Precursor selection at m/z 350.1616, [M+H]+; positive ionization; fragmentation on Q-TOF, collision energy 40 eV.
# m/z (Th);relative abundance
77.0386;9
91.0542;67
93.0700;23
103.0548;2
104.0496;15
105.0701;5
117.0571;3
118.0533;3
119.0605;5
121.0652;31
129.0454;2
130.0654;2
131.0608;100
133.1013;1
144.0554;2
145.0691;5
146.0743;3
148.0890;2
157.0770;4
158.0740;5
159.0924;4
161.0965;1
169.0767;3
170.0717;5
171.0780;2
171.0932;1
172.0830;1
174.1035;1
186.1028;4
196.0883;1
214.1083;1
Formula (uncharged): C19H19N5O2. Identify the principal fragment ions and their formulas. 170.0717 C10H8N3+; 121.0652 C8H9O+; 105.0701 C8H9+; 104.0496 C7H6N+; 93.0700 C7H9+; 91.0542 C7H7+; 77.0386 C6H5+. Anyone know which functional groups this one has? amide; benzene ring. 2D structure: O(CC(=O)Nc1ccccc1-c1nnnn1C1CC1)c1ccc(C)cc1.
